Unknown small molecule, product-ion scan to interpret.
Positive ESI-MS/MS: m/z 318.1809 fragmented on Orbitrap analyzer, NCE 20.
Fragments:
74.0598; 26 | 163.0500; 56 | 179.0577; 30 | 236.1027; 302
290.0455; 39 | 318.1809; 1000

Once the [M+H]+ adduct is accounted for, M = 318.1809 - 1.0073 = 317.1736 Da.
The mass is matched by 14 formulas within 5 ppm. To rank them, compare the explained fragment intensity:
C17H23N3O3 -1.0 ppm, 91%
C8H25FN7O3P -1.4 ppm, 79%
C15H25F2N3S -0.3 ppm, 73%
C12H26F3N3OS -3.9 ppm, 12%
C12H24ClN7O +1.7 ppm, 6%
Most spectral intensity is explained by C17H23N3O3; it sits at -1.0 ppm with RDBE 8.
Assign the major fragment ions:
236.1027 C11H14N3O3+, loss of C6H10
163.0500 C8H7N2O2+, loss of C9H17NO
Structural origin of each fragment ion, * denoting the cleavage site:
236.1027 *NCC(O)COc1ccc(-c2nnco2)cc1
163.0500 *Oc1ccc(-c2nnco2)cc1
ID: OC(CNC1CCCCC1)COc1ccc(-c2nnco2)cc1  FORMULA: C17H23N3O3
